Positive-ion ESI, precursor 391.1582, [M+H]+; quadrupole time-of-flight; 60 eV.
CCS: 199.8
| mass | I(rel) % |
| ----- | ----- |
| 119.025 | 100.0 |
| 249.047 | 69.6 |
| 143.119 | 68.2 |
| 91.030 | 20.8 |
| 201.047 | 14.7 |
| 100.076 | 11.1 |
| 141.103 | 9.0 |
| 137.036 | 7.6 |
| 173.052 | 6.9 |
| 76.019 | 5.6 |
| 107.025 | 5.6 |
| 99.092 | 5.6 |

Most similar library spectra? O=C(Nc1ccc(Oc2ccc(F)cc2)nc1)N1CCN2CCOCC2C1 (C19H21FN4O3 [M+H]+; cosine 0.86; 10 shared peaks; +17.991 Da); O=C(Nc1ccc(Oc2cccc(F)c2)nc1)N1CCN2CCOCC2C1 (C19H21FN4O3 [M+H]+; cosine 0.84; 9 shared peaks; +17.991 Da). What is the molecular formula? C19H20F2N4O3. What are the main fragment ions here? 249.047 C12H7F2N2O2+, 143.119 C7H15N2O+, 141.103 C7H13N2O+, 100.076 C5H10NO+, 99.092 C5H11N2+, 91.030 C5H3N2+, 76.019 C5H2N+. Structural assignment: O=C(Nc1ccc(Oc2cccc(F)c2F)nc1)N1CCN2CCOCC2C1. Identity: N-[6-(2,3-difluorophenoxy)pyridin-3-yl]-octahydropyrazino[2,1-c][1,4]oxazine-8-carboxamide.
